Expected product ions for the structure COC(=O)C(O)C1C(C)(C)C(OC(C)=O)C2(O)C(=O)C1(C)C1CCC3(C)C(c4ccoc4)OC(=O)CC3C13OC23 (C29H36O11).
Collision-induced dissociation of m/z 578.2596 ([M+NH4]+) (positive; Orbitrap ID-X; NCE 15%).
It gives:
INTENSE: 501.213 [C27H33O9+] 483.202 [C27H31O8+] 465.192 [C27H29O7+] 455.207 [C26H31O7+] 395.187 [C24H27O5+] 155.070 [C8H11O3+] 95.049 [C6H7O+]
MODERATE: 578.261 561.233 [C29H37O11+] 441.193 [C25H29O7+] 437.197 [C26H29O6+] 423.182 [C25H27O6+] 405.160 329.139 [C19H21O5+] 233.082 [C13H13O4+] 223.097 [C12H15O4+]
